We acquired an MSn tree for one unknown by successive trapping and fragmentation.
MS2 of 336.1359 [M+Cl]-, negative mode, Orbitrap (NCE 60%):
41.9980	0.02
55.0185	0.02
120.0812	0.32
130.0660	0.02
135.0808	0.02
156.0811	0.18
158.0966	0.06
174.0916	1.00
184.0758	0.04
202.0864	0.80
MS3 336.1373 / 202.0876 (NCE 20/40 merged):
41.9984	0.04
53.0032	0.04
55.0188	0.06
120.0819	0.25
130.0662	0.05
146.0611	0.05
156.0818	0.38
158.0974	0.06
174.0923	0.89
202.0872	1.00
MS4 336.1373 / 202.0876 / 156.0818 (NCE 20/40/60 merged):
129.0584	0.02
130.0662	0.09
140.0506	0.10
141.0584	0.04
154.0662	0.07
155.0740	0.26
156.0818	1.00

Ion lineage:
C18H23ClNO3-, minus C6H11ClO gives C12H12NO2-, minus CH2O2 gives C11H10N-
Q: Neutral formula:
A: C18H23NO3
Q: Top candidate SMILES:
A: Cc1ccc(C)c(NC(=O)C2CC(=O)OC23CCCCC3)c1
Q: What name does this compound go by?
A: N-(2,5-dimethylphenyl)-2-oxo-1-oxaspiro[4.5]decane-4-carboxamide
